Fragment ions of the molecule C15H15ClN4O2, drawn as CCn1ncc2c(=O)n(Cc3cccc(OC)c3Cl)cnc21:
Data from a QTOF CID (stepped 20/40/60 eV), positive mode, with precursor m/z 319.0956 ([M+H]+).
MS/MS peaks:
89.0385 128; 91.0546 115; 105.0338 506; 125.0156 333; 155.0263 952
319.0962 999
